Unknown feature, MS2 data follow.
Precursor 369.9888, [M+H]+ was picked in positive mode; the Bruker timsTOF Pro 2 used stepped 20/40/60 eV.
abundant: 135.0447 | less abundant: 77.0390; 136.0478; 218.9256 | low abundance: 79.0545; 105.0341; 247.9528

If [M+H]+ is correct, the neutral compound is 369.9888 - 1.0073 = 368.9815 Da.
The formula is C15H10BrF2NO3 (+0.8 ppm, RDBE 10).
Fragment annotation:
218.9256 C7H2BrF2O+, loss of C8H9NO2
77.0390 C6H5+, loss of C9H6BrF2NO3; phenyl
Confirmed: O=C(NCc1ccc2c(c1)OCO2)c1c(F)cc(Br)cc1F (C15H10BrF2NO3).
